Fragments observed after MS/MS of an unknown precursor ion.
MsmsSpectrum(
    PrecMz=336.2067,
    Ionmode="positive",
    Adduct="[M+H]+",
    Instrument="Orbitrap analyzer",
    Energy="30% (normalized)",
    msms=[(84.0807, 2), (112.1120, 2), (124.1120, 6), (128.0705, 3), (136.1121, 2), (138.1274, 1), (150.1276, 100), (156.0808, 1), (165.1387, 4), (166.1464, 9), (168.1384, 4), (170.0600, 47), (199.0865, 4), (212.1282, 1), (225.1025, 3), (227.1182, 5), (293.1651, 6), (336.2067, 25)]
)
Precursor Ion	C21H26N3O+
Fragments	293.1651 C19H21N2O+; 227.1182 C14H15N2O+; 199.0865 C12H11N2O+; 170.0600 C11H8NO+; 166.1464 C10H18N2+; 165.1387 C10H17N2+; 150.1276 C10H16N+; 124.1120 C8H14N+
Formula	C21H25N3O
Rdbe	11
Smiles	Cc1ccnc2ccc(C(=O)N3CC(N4CC5CCCC5C4)C3)cc12
